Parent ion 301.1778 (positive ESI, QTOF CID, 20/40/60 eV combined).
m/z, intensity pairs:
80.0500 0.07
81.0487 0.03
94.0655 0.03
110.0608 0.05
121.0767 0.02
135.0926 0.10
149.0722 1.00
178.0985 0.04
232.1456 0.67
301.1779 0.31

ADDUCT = [M+H]+
FORMULA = C15H20N6O
SMILES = Cn1nc(C(=O)N2CCCC(n3ccnn3)C2)cc1C1CC1
